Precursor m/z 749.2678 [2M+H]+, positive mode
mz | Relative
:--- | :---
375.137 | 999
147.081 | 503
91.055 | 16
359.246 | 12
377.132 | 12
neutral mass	374.1300
formula	C19H22N2O4S
precursor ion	C38H45N4O8S2+
groups	amide; sulfonamide; benzene ring
smiles	CN(C)C(=O)c1ccc(S(=O)(=O)NCC2CCOc3ccccc32)cc1
instrument	Bruker timsTOF Pro 2
collision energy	40 eV
ccs	259.8
